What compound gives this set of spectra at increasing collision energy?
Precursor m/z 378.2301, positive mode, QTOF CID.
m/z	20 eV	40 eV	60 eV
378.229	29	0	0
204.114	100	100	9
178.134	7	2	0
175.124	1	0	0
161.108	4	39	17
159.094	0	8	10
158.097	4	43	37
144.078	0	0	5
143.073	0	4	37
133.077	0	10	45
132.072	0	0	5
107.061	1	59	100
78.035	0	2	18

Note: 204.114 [C11H14N3O+] is the top peak at low CE, replaced by 107.061 [C6H7N2+] once the energy is high.
Q: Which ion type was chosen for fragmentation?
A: [M+H]+
Q: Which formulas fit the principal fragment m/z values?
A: 204.114 C11H14N3O+, 161.108 C10H13N2+, 158.097 C11H12N+, 143.073 C10H9N+, 133.077 C8H9N2+, 107.061 C6H7N2+, 78.035 C5H4N+
Q: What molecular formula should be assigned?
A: C22H27N5O
Q: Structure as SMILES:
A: Cc1cccc2[nH]cc(CCNC(=O)NC3CCN(c4ccccn4)CC3)c12
